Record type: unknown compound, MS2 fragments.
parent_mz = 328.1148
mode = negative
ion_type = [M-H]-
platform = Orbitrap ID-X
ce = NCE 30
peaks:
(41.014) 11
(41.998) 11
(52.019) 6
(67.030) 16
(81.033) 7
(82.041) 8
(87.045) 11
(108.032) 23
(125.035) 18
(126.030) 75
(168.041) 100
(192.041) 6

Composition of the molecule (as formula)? C13H19N3O7. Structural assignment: CC(C)C(=O)OCC1OC(n2ccc(NO)nc2=O)C(O)C1O.
